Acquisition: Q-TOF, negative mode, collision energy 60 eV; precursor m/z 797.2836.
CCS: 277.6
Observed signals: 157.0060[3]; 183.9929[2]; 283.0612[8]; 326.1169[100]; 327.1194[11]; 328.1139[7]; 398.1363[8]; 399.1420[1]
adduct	[2M-H]-
formula	C19H26ClNO6
name	3-{1-[3-chloro-5-methoxy-4-(propan-2-yloxy)phenyl]-N-(oxan-4-yl)formamido}propanoic acid
smiles	COc1cc(C(=O)N(CCC(=O)O)C2CCOCC2)cc(Cl)c1OC(C)C
